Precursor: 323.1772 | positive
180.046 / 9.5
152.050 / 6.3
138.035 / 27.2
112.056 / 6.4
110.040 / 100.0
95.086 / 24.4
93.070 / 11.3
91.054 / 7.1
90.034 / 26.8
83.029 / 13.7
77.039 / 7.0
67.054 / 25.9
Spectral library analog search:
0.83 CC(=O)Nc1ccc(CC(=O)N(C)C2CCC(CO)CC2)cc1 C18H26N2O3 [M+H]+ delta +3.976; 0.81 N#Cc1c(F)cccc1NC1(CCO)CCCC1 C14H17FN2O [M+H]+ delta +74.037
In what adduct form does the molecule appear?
[M+H]+
Monoisotopic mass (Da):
322.1693
Best-fit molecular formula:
C17H23FN2O3
Which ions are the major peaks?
138.035 C7H5FNO+, 110.040 C6H5FN+, 95.086 C7H11+, 90.034 C6H4N+, 67.054 C5H7+
Diagnostic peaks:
77.039 = phenyl
Can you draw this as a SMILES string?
COC1(C)CC(NC(=O)c2ccc(F)c(NC(C)=O)c2)C1(C)C
MS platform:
Bruker timsTOF Pro 2
Which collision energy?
60 eV
CCS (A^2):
181.0
